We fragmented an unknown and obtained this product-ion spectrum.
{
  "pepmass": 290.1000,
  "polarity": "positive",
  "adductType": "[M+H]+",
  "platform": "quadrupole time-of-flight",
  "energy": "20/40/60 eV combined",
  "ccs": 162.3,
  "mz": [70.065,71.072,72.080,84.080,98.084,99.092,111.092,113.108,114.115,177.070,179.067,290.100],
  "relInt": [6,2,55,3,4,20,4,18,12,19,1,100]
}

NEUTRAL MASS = 289.0919
PRECURSOR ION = C11H20N3O2S2+
FRAGMENTS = 177.070 C6H13N2O2S+, 114.115 C6H14N2+, 113.108 C6H13N2+, 99.092 C5H11N2+, 72.080 C4H10N+
FORMULA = C11H19N3O2S2
SMILES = CCN1CCN(S(=O)(=O)c2sc(C)nc2C)CC1
NAME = 1-[(2,4-dimethyl-1,3-thiazol-5-yl)sulfonyl]-4-ethylpiperazine
